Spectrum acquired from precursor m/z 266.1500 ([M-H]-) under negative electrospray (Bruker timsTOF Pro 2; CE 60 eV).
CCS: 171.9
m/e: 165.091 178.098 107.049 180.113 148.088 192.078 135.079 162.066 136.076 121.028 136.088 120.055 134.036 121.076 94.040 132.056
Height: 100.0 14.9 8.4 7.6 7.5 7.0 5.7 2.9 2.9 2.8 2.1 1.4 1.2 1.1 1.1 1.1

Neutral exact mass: 267.1583
Key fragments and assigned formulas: 192.078 C9H10N3O2-, 180.113 C9H14N3O-, 178.098 C9H12N3O-, 148.088 C8H10N3-
Molecular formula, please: C13H21N3O3
Functional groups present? amide, pyrazole
Give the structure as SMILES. CCOCC(=O)Nc1cc(C2CCCOC2)nn1C
Q: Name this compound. 2-ethoxy-N-[1-methyl-3-(oxan-3-yl)-1H-pyrazol-5-yl]acetamide
